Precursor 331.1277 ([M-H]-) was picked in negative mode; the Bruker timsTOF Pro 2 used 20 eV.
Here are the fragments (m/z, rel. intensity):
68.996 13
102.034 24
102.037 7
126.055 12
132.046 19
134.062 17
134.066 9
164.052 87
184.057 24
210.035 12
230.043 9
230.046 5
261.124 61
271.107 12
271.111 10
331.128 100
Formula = C15H19F3N2O3
Name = 3-[(oxolan-2-yl)methyl]-1-[2,2,2-trifluoro-1-(4-methoxyphenyl)ethyl]urea
Smiles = COc1ccc(C(NC(=O)NCC2CCCO2)C(F)(F)F)cc1
